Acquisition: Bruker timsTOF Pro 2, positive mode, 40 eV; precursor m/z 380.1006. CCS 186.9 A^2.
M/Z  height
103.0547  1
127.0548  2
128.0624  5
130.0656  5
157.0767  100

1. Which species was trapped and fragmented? [M+H]+
2. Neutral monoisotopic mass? 379.0925
3. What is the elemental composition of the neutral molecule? C19H17N5S2
4. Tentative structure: c1(-c2cccs2)nnc(SCc2ccc(-n3cccn3)cc2)n1C1CC1
